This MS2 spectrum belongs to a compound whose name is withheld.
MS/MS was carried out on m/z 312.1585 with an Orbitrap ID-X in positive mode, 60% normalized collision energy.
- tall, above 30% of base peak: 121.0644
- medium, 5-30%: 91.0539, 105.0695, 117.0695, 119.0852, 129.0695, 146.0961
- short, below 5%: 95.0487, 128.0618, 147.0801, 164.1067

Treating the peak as [M+H]+ leaves a neutral of 312.1585 - 1.0073 = 311.1512 Da.
The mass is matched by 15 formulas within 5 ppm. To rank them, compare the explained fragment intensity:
C14H22ClN5O -0.2 ppm, 100%
C13H22N5O2P +0.4 ppm, 100%
C12H18FN7O2 +2.0 ppm, 100%
C19H21NO3 -3.0 ppm, 100%
C17H20F3NO +4.9 ppm, 100%
Parsimony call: C19H21NO3 (-3.0 ppm, RDBE 10) beats C14H22ClN5O, which covers the fragments equally but needs more heteroatom kinds.
Main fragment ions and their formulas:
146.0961 C10H12N+, loss of C9H10O3
129.0695 C10H9+, loss of C9H13NO3
121.0644 C8H9O+, loss of C11H13NO2; methoxybenzyl
119.0852 C9H11+, loss of C10H11NO3
117.0695 C9H9+, loss of C10H13NO3
105.0695 C8H9+, loss of C11H13NO3
91.0539 C7H7+, loss of C12H15NO3; benzyl/tropylium
We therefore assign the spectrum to COc1ccc(CC(=O)NCC2Cc3ccccc3CO2)cc1, a compound of formula C19H21NO3.
